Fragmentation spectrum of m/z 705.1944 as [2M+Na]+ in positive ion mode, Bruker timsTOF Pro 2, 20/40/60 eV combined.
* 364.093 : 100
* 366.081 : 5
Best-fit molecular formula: C12H18F3N3O3S
